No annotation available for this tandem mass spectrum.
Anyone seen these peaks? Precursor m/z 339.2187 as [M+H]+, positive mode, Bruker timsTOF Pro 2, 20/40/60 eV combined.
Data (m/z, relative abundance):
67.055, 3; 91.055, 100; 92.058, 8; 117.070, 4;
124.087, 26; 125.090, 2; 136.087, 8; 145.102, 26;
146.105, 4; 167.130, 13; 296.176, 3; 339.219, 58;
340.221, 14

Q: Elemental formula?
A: C20H26N4O
Q: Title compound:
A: 1-benzyl-N-[(5-cyclopropyl-4-methyl-4H-1,2,4-triazol-3-yl)methyl]-N-methylcyclobutane-1-carboxamide
Q: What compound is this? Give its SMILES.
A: CN(Cc1nnc(C2CC2)n1C)C(=O)C1(Cc2ccccc2)CCC1
